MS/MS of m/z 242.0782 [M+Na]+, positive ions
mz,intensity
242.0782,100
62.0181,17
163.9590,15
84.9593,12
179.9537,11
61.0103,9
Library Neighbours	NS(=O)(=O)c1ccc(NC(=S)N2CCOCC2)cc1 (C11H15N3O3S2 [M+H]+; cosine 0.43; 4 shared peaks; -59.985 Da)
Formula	C12H13NO3
Instrument	Orbitrap ID-X
Collision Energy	NCE 20/30/60 merged
